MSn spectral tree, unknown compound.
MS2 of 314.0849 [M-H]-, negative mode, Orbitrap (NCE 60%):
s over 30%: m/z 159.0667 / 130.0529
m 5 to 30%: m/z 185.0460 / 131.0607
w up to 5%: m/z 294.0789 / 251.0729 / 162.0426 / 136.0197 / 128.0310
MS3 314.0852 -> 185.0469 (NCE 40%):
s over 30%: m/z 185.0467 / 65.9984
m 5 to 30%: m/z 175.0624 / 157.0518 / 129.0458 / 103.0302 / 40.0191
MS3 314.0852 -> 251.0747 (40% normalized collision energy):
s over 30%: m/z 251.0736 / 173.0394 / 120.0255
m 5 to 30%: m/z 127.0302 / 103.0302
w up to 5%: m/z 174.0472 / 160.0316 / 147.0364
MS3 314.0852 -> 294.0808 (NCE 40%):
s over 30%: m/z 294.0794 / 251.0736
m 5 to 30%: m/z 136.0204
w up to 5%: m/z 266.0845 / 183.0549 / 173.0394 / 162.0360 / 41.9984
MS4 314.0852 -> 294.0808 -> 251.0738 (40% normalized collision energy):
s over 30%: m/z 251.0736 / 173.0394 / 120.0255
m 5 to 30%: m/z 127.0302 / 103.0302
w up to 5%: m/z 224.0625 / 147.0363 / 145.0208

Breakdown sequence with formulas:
C15H10F2N5O- -(C6H5F2N)-> C9H5N4O-
C15H10F2N5O- -(FH)-> C15H9FN5O- -(CHNO)-> C14H8FN4-
Q: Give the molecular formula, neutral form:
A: C15H11F2N5O
Q: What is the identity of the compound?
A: N-(2,5-DIFLUOROPHENYL)-2-[3-(PYRIDIN-2-YL)-1H-1,2,4-TRIAZOL-5-YL]ACETAMIDE
Q: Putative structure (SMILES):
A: O=C(Cc1nc(-c2ccccn2)n[nH]1)Nc1cc(F)ccc1F
